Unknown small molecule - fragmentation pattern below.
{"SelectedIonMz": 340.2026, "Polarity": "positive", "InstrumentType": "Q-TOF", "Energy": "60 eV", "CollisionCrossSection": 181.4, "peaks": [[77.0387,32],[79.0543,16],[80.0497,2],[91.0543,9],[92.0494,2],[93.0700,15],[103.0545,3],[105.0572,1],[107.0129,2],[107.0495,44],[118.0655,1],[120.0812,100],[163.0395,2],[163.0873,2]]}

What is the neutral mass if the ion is [M+H]+? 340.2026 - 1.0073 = 339.1953 Da.
10 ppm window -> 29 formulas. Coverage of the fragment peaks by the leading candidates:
C17H26FN3O3 -1.5 ppm, 100%
C20H25N3O2 +1.9 ppm, 100%
C18H30NO3P -3.0 ppm, 100%
Both C20H25N3O2 and C17H26FN3O3 account for the product ions equally. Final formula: C20H25N3O2 (+1.9 ppm, RDBE 10).
Annotated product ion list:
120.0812 C8H10N+, loss of C12H16N2O2
107.0495 C7H7O+, loss of C13H19N3O
93.0700 C7H9+, loss of C13H17N3O2
79.0543 C6H7+, loss of C14H19N3O2
77.0387 C6H5+, loss of C14H21N3O2; phenyl
Rough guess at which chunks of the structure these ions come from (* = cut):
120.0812 *Cc1ccc(C)c(C)n1
107.0495 *Cc1ccccc1O*
93.0700 *Cc1ccccc1*
79.0543 *c1ccccc1*
Annotated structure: N-[(5,6-dimethylpyridin-2-yl)methyl]-2,2-dimethyl-2,3,4,5-tetrahydro-1,4-benzoxazepine-4-carboxamide (C20H25N3O2), Cc1ccc(CNC(=O)N2Cc3ccccc3OC(C)(C)C2)nc1C
